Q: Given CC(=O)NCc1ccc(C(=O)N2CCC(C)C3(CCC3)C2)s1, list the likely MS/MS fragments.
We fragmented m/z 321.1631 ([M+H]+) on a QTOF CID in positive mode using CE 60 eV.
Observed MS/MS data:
abundant (> 30 %) | 97.011 [C5H5S+]	112.022 [C5H6NS+]
less abundant (5–30 %) | 78.035 [C5H4N+]	81.070 [C6H9+]	110.991 [C5H3OS+]
low abundance (≤ 5 %) | 79.055 [C6H7+]	96.082 [C6H10N+]	138.129 [C9H16N+]
